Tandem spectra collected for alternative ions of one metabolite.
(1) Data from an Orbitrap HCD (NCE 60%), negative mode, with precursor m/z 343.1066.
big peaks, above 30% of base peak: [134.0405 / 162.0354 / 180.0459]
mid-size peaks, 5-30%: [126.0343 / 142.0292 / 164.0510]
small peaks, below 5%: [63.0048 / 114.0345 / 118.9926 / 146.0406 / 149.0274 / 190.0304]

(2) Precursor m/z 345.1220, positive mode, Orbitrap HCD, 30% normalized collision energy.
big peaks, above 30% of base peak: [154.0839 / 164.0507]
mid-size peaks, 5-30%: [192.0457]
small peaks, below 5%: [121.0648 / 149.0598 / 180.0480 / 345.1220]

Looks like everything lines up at 344.1139 from 343.1066 as [M-H]-; 344.1147 from 345.1220 as [M+H]+ neutral.
{"formula": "C16H16F4N2O2", "fragments": "from the [M+H]+ precursor, 192.0457 C10H7FNO2+; 164.0507 C9H7FNO+; 154.0839 C6H11F3N+; 149.0598 C9H9O2+", "smiles": "O=C1Nc2ccc(F)cc2C1CC(=O)N1CCCC(C(F)(F)F)C1"}
